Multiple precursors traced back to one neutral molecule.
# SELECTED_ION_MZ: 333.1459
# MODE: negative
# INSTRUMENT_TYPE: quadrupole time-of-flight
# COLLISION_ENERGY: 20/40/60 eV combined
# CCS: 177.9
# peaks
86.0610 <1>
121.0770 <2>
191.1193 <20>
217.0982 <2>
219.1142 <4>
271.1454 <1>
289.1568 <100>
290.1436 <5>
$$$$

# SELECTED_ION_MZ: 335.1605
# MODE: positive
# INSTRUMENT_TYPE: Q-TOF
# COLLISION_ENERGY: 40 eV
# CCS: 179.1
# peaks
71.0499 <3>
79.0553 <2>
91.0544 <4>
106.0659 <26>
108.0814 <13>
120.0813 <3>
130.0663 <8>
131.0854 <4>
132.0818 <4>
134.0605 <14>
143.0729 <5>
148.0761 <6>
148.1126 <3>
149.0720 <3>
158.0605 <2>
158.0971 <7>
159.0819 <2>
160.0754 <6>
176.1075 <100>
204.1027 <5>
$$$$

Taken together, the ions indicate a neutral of 334.1532 from 333.1459 as [M-H]-; 334.1532 from 335.1605 as [M+H]+.
{"formula": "C17H22N2O5", "fragments": "from the [M-H]- precursor, 289.1568 C16H21N2O3-, 219.1142 C12H15N2O2-, 191.1193 C11H15N2O-", "smiles": "CC(C)(C(=O)O)C(=O)NCc1cccc(NC(=O)C2CCCO2)c1"}
